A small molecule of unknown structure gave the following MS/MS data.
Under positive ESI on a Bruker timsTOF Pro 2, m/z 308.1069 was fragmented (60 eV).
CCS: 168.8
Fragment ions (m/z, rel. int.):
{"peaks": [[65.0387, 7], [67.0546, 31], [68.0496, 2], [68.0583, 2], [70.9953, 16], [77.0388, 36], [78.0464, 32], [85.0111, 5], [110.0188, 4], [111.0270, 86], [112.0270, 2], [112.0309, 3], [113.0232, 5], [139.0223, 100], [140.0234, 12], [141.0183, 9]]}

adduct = [M+H]+
neutral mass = 307.0991
fragments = 139.0223 C7H7OS+; 111.0270 C6H7S+; 110.0188 C6H6S+
formula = C14H17N3O3S
smiles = Cc1noc(C2CC(O)CN2C(=O)c2cc(C)sc2C)n1
